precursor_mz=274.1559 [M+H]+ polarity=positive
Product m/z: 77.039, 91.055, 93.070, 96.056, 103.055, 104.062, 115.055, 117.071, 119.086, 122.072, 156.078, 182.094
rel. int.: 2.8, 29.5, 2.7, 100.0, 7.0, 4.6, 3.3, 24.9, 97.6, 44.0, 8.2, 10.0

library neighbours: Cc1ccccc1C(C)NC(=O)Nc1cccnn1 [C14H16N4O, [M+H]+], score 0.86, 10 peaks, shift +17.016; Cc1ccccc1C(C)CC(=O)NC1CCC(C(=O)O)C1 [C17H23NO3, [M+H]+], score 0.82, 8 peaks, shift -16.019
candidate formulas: C13H24NO3P (-2.8 ppm), C15H19N3O2 (+3.3 ppm), C9H21F2N3O4 (-5.1 ppm), C10H20ClN7 (+6.4 ppm); 14 CHNOPSFCl formulas within 10 ppm
formula: C15H19N3O2
fragments: 122.072 C6H8N3+, 119.086 C9H11+, 96.056 C4H6N3+
diagnostic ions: 91.055 = benzyl/tropylium, 77.039 = phenyl
smiles: COC(=O)Cn1ccc(NC(C)c2ccccc2C)n1
instrument: Bruker timsTOF Pro 2
collision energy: 40 eV
ccs: 159.5
